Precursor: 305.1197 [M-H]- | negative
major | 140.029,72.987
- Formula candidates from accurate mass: C13H18N6OS (+2.3 ppm), C7H20F2N6O3S (-5.2 ppm), C15H24F2S2 (-5.8 ppm), C11H21F3O6 (-6.7 ppm); 39 CHNOPSFCl formulas within 10 ppm
- What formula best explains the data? C13H18N6OS
- What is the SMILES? Cc1c(C(C)NC(=O)Nc2nnc(C3CC3)s2)cnn1C
- MS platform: Bruker timsTOF Pro 2
- Energy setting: 40 eV
- Collision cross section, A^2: 182.4
